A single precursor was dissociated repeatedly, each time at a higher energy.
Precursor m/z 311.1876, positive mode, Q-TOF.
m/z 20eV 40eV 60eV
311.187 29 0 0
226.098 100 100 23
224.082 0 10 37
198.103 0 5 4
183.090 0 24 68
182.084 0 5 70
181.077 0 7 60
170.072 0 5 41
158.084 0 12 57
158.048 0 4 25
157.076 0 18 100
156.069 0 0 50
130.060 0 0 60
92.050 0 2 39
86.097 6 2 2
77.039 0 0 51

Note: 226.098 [C13H12N3O+] is the top peak at low CE, replaced by 157.076 [C10H9N2+] once the energy is high.
Adduct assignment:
[M+H]+
What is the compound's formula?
C18H22N4O
Connectivity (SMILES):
CCN(C(=O)Nc1c2c(nn1-c1ccccc1)CCC2)C1CC1
